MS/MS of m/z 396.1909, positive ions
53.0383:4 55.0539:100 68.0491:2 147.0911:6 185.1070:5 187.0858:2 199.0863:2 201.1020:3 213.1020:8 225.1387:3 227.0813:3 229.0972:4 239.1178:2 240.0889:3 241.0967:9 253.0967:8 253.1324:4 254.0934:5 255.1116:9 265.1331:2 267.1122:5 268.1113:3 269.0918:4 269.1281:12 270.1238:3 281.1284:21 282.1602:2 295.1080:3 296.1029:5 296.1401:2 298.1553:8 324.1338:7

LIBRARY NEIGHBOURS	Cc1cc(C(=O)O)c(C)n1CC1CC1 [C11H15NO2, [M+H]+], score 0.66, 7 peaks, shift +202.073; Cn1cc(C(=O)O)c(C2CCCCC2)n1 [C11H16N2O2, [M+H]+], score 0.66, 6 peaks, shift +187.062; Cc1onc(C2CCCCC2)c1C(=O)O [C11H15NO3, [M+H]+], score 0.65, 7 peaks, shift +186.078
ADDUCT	[M+H]+
FORMULA	C22H25N3O4
FRAGMENTS	324.1338 C18H18N3O3+; 298.1553 C17H20N3O2+; 281.1284 C17H17N2O2+; 269.1281 C16H17N2O2+; 255.1116 C15H15N2O2+; 253.0967 C15H13N2O2+; 241.0967 C14H13N2O2+; 55.0539 C4H7+
SMILES	C1CCC(c2cc(-c3c(O)cccc3OCC3CC3)nc3c2COC(=O)N3)CN1
INSTRUMENT	Orbitrap ID-X
COLLISION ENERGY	NCE 60%
